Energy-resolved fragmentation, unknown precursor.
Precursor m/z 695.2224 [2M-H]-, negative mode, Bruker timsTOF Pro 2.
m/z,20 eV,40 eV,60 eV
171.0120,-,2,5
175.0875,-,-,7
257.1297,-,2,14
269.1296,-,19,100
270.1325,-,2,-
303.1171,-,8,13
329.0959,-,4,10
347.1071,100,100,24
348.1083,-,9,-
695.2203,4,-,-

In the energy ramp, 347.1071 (C17H19N2O4S-) starts as the base peak and 269.1296 (C16H17N2O2-) ends as it.
Fragments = 347.1071 C17H19N2O4S-, 303.1171 C16H19N2O2S-, 269.1296 C16H17N2O2-, 257.1297 C15H17N2O2-
Formula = C17H20N2O4S
Smiles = O=C(CC1(C(=O)O)CCSC1)Nc1cccc(N2CCCC2=O)c1
